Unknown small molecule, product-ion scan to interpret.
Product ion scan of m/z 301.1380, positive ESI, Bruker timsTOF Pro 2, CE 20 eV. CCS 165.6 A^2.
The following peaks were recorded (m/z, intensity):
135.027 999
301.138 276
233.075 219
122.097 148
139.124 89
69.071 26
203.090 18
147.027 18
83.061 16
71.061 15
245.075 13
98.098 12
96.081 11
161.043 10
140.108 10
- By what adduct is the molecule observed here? [M+H]+
- Identify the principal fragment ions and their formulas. 233.075 C12H13N2OS+, 139.124 C8H15N2+, 135.027 C8H7S+, 122.097 C8H12N+
- Identify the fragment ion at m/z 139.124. C8H15N2+
- Mass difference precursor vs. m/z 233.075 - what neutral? C5H8
- Formula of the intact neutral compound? C17H20N2OS
- Degrees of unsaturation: 9
- What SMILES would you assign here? CC(C1CC1)N(CCC#N)C(=O)C1CSc2ccccc21
